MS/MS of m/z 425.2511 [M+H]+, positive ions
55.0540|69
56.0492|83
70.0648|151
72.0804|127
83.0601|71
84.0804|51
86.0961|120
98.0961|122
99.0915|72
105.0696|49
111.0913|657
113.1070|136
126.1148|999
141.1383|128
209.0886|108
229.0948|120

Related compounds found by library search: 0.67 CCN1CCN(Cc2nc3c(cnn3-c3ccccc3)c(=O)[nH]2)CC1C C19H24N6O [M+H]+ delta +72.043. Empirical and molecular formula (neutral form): C22H31F3N4O. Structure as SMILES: CC(C)N1CCN(CC#CCOC2CCN(c3ccc(C(F)(F)F)nc3)CC2)CC1. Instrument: Orbitrap ID-X. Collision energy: 60% (normalized).
